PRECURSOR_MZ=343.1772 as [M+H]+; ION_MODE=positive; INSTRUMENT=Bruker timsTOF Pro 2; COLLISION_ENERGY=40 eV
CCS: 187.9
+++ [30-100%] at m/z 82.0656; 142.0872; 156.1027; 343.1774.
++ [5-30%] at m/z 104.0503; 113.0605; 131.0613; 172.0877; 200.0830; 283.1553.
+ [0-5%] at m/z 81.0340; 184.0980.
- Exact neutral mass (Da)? 342.1692
- Assign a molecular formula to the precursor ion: C18H23N4O3+
- Which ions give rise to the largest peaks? 283.1553 C16H19N4O+, 200.0830 C11H10N3O+, 172.0877 C10H10N3+, 156.1027 C8H14NO2+, 142.0872 C7H12NO2+, 113.0605 C6H9O2+, 104.0503 C7H6N+, 82.0656 C5H8N+
- The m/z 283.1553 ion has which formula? C16H19N4O+
- What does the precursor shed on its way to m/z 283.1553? C2H4O2
- Proposed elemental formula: C18H22N4O3
- How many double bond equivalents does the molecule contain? 10
- What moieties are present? ester; amide; methoxy; benzene ring; piperidine
- Proposed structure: COC(=O)C1CCN(C(=O)Cn2nc(C)nc2-c2ccccc2)CC1
